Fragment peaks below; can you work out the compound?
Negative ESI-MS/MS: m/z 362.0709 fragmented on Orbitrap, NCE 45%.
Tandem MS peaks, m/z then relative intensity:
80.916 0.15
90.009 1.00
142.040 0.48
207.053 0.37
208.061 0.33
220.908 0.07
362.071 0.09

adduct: [M-H]-
formula: C18H13N5O2S
smiles: O=S(=O)(Nc1nc2nc3ccccc3n2cc1C#N)c1ccccc1C
